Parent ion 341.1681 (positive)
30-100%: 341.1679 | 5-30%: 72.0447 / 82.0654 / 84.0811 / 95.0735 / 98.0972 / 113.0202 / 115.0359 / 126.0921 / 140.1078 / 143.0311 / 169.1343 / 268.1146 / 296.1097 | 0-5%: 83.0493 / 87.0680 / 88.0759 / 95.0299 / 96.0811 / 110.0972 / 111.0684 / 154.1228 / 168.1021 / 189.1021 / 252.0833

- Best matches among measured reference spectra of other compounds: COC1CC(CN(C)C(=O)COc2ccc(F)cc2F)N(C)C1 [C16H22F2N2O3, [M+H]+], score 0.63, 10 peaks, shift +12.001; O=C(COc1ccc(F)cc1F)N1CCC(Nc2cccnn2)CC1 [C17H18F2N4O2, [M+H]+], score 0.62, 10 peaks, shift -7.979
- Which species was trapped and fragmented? [M+H]+
- Formula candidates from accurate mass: C17H22F2N2O3 (+2.9 ppm), C10H25N6O5P (-4.6 ppm), C12H23ClF2N6O (+5.4 ppm), C15H30FO3PS (-8.5 ppm); 45 CHNOPSFCl formulas within 10 ppm
- MolecularFormula: C17H22F2N2O3
- Neutral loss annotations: C2H7N (dimethylamine or ethylamine) to 296.1097
- Putative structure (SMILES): CN(C)C(=O)CC1CCN(C(=O)COc2ccc(F)cc2F)CC1
- Which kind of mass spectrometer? Bruker timsTOF Pro 2
- CE: 20/40/60 eV combined
- CCS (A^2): 178.6
